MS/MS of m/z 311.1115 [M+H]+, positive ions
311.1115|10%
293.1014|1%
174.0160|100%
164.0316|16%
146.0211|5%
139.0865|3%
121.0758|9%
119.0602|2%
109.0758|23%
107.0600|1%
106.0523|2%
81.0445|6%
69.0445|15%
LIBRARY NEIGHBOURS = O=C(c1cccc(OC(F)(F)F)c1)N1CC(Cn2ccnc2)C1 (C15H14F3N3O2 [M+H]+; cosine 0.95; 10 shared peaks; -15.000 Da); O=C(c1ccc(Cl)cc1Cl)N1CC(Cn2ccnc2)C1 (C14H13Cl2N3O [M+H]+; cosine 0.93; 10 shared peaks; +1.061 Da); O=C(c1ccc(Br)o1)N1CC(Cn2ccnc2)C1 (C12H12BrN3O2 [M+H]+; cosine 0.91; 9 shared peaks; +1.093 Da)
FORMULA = C14H13F3N4O
FRAGMENTS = 174.0160 C7H3F3NO+; 146.0211 C6H3F3N+; 121.0758 C7H9N2+; 109.0758 C6H9N2+; 81.0445 C4H5N2+; 69.0445 C3H5N2+
SMILES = O=C(c1ccc(C(F)(F)F)nc1)N1CC(Cn2ccnc2)C1
INSTRUMENT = Orbitrap ID-X
COLLISION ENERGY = 45% (normalized)
